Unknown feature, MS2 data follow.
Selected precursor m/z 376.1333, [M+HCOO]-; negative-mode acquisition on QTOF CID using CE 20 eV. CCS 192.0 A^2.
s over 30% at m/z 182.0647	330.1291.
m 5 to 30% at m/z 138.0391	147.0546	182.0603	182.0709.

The [M+HCOO]- assignment implies a neutral mass of 376.1333 - 44.9982 = 331.1351 Da.
53 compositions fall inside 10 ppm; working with C17H21N3O2S (-1.1 ppm; RDBE 9).
Major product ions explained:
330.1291 C17H20N3O2S-, loss of formic acid from the adduct (CH2O2)
182.0647 C9H12NOS-, loss of C9H10N2O3
147.0546 C8H7N2O-, loss of C10H15NO3S
138.0391 C7H8NS-, loss of C11H14N2O4
Cleaved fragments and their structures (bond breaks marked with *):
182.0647 *N1CC(C)OC(c2ccsc2)C1
147.0546 *C(=O)NC(C)c1ccncc1
We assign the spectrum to 2-methyl-N-[1-(pyridin-4-yl)ethyl]-6-(thiophen-3-yl)morpholine-4-carboxamide, formula C17H21N3O2S, SMILES CC1CN(C(=O)NC(C)c2ccncc2)CC(c2ccsc2)O1.
